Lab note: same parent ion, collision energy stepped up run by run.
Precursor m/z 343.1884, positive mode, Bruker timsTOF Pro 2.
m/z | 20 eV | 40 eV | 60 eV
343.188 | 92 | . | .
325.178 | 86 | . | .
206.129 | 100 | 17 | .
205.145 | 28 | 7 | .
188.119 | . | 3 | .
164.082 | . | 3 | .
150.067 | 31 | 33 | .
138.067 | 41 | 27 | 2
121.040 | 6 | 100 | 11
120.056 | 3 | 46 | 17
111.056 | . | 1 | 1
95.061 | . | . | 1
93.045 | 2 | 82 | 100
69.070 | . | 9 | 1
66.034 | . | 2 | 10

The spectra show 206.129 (C11H16N3O+) as the strongest signal at low energy, with 93.045 (C5H5N2+) taking its place at high energy.
1. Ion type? [M+H]+
2. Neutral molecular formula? C17H22N6O2
3. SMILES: Cc1cnc(C(=O)NCC(NC(=O)c2cnc(C)cn2)C(C)C)cn1
